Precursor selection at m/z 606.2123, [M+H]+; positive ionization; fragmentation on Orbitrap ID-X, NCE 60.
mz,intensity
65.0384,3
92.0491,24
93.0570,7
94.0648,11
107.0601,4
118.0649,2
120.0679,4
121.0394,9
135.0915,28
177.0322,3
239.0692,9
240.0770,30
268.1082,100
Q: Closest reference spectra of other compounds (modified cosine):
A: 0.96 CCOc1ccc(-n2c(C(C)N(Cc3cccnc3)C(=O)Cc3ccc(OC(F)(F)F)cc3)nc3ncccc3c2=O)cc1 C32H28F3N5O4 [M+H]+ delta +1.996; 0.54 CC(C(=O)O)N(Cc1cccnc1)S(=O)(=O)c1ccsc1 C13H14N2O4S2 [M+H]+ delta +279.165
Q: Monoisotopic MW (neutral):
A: 605.2050
Q: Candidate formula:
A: C32H27F4N5O3
Q: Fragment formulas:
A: 268.1082 C15H14N3O2+, 240.0770 C13H10N3O2+, 135.0915 C8H11N2+, 94.0648 C6H8N+, 92.0491 C6H6N+
Q: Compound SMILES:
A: CCOc1ccc(-n2c(C(C)N(Cc3cccnc3)C(=O)Cc3ccc(F)c(C(F)(F)F)c3)nc3ncccc3c2=O)cc1
